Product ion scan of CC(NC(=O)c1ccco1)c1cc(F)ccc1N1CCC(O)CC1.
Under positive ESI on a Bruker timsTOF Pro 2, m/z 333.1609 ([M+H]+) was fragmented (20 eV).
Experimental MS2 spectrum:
mz,intensity
95.0139,3
138.0559,15
178.1035,3
196.1141,14
204.1195,9
222.1295,100
333.1615,88
